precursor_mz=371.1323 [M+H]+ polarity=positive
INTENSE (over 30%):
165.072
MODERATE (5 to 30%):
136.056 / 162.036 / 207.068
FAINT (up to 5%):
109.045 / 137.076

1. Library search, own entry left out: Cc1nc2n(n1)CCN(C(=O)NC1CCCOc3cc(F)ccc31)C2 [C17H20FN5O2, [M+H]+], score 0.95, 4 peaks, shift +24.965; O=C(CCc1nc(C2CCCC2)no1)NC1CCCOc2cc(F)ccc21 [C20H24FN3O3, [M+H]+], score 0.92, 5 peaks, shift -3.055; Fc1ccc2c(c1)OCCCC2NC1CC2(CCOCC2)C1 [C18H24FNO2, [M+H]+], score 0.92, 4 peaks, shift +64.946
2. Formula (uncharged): C19H16F2N4O2
3. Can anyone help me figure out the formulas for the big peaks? 207.068 C9H8FN4O+
4. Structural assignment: O1CCCC(NC(=O)c2cn(-c3ccc(F)cc3)nn2)c2ccc(F)cc21
5. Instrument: Bruker timsTOF Pro 2
6. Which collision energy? 20 eV
7. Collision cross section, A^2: 271.4
